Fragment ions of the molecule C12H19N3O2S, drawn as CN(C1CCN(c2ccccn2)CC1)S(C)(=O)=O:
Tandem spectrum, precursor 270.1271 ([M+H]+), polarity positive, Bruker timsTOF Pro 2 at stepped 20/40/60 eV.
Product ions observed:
78.034|255 = C5H4N+; 80.049|34 = C5H6N+; 82.065|31 = C5H8N+; 107.061|999 = C6H7N2+; 117.058|20 = C8H7N+; 119.061|66 = C7H7N2+; 131.061|23 = C8H7N2+; 132.069|25 = C8H8N2+; 133.077|228 = C8H9N2+; 145.078|64 = C9H9N2+; 159.092|54 = C10H11N2+; 161.108|759 = C10H13N2+; 270.127|492 = C12H20N3O2S+
CCS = 154.7
